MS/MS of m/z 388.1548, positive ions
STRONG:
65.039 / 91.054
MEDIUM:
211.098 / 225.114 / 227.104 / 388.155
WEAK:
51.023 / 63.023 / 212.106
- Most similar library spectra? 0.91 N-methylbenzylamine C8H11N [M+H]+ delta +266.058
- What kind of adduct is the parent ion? [M+H]+
- Formula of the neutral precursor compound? C17H21N7O2S
- Give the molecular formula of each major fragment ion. 227.104 C11H11N6+, 91.054 C7H7+, 51.023 C4H3+
- Which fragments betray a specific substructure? 91.054 = benzyl/tropylium
- SMILES: O=S(=O)(CC)N1CCN(c2ncnc3c2nnn3Cc2ccccc2)CC1
- Molecule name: 1-{3-BENZYL-3H-[1,2,3]TRIAZOLO[4,5-D]PYRIMIDIN-7-YL}-4-(ETHANESULFONYL)PIPERAZINE
- Instrument: Orbitrap ID-X, MSn scans merged into one pseudo-MS2
- Which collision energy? merged NCE 20/40/45/60
